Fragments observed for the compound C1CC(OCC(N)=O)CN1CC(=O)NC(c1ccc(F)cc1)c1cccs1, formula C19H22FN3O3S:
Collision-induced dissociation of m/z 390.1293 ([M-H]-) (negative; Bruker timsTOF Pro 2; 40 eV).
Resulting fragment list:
mass/charge: 74.0251; 82.9961; 110.0058; 120.0237; 142.0320; 142.0343; 162.0368; 188.0524; 217.0642; 232.0224; 233.0306; 315.0964
intensity: 40; 100; 5; 4; 5; 13; 2; 12; 11; 11; 31; 22
ann: C2H4NO2-; C4H3S-; -; -; -; -; C9H5FNO-; C11H7FNO-; -; -; -; C17H16FN2OS-
Ion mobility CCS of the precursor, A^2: 192.1
